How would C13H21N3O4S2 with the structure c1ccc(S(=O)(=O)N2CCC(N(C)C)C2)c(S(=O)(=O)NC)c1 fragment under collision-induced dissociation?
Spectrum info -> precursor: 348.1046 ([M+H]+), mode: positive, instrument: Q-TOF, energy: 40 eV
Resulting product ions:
77.0392:13[C6H5+] 82.0657:16[C5H8N+] 83.0611:8[C4H7N2+] 83.0734:13[C5H9N+] 84.0815:76[C5H10N+] 85.0766:46[C4H9N2+] 86.0846:25[C4H10N2+] 94.0657:7[C6H8N+] 98.0970:71[C6H12N+] 106.0656:11 113.1078:27[C6H13N2+] 122.0610:29 182.0282:7[C8H8NO2S+] 188.9680:12[C6H5O3S2+] 204.9629:6[C6H5O4S2+] 233.9900:100[C7H8NO4S2+] 289.0320:20[C10H13N2O4S2+] 317.0637:34[C12H17N2O4S2+] 348.1051:6[C13H22N3O4S2+]
Ion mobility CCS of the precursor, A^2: 169.2
